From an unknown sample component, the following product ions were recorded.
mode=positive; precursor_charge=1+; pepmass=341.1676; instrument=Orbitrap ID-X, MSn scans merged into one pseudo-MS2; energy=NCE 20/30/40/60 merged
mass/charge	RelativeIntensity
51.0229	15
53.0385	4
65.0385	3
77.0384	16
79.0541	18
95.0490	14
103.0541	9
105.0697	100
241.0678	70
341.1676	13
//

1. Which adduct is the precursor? [M+H]+
2. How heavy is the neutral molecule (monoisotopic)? 340.1609
3. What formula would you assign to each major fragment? 241.0678 C15H13OS+, 105.0697 C8H9+, 79.0541 C6H7+
4. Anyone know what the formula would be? C20H24N2OS
5. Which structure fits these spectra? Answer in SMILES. Cc1cccc(COc2ccc(C(=S)N3CCN(C)CC3)cc2)c1
